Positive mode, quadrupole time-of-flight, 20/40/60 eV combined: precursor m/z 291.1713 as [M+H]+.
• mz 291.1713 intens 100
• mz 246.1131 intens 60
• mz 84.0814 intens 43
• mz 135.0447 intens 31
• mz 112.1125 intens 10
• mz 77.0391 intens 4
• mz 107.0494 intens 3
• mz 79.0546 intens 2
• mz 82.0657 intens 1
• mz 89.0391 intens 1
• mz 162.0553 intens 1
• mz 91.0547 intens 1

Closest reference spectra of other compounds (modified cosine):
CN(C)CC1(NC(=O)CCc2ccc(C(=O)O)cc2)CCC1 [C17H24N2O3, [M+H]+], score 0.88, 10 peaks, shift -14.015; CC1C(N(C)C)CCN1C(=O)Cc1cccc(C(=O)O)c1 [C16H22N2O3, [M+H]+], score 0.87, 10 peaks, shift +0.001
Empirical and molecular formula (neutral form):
C16H22N2O3
Top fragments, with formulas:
246.1131 C14H16NO3+, 135.0447 C8H7O2+, 112.1125 C7H14N+, 84.0814 C5H10N+, 77.0391 C6H5+
Which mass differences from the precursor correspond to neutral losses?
C2H7N (dimethylamine or ethylamine) to 246.1131
Are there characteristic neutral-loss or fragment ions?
77.0391 = phenyl
Deduced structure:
CN(C)CC1(NC(=O)Cc2cccc(C(=O)O)c2)CCC1
